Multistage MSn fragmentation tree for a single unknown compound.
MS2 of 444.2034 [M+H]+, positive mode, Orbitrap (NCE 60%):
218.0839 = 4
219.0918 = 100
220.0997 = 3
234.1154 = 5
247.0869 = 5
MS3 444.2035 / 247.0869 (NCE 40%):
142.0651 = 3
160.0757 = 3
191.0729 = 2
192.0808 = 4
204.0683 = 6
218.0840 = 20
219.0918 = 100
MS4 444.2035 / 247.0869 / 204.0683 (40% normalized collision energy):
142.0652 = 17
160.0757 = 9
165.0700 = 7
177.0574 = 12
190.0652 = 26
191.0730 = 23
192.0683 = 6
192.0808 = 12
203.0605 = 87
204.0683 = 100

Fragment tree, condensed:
C25H26N5O3+, minus C9H15N3O2 gives C16H11N2O+, minus C2H3O gives C14H8N2+
What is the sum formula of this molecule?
C25H25N5O3
In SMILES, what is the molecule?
Cc1ccc2nc(-c3cccnc3)cc(C(=O)N3CCCC3CC3(C)NC(=O)NC3=O)c2c1
